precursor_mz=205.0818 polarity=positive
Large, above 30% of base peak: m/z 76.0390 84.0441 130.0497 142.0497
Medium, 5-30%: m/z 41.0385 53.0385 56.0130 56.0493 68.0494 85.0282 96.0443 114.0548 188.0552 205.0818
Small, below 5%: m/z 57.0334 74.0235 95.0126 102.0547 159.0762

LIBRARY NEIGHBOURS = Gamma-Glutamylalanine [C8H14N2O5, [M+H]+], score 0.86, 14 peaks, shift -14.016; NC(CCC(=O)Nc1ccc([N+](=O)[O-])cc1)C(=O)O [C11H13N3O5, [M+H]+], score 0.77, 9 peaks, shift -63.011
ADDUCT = [M+H]+
NEUTRAL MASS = 204.0746
FORMULA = C7H12N2O5
FRAGMENTS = 142.0497 C6H8NO3+, 130.0497 C5H8NO3+, 84.0441 C4H6NO+, 76.0390 C2H6NO2+, 56.0493 C3H6N+
NEUTRAL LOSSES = C2H5NO2 (glycine) to 130.0497, C5H7NO3 (pyroglutamic acid) to 76.0390
SMILES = NC(CCC(=O)NCC(=O)O)C(=O)O
NAME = gamma-Glu-Gly
REPORTED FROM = Dietes robinsoniana, Dietes iridioides and others
INSTRUMENT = Orbitrap ID-X, MSn scans merged into one pseudo-MS2
COLLISION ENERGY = stepped or merged NCE 15/20/40/60
